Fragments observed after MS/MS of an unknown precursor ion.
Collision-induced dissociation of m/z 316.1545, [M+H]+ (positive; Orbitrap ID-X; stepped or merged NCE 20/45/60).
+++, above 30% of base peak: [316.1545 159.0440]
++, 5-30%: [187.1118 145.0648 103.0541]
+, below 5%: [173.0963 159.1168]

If [M+H]+ is correct, the neutral compound is 316.1545 - 1.0073 = 315.1472 Da.
A 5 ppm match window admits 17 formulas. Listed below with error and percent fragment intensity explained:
C9H23FN5O4P +0.2 ppm, 80%
C18H21NO4 +0.5 ppm, 100%
C8H19F2N7O4 +1.8 ppm, 80%
C18H21NO4 was retained as the molecular formula: +0.5 ppm, RDBE 9, best fragment agreement.
My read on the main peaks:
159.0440 C10H7O2+, loss of C8H15NO2
103.0541 C8H7+, loss of C10H15NO4
The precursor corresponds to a C18H21NO4 species with structure Cc1cccc2oc(C(=O)N3CC(C)(C)OC4COCC43)cc12.
Isomeric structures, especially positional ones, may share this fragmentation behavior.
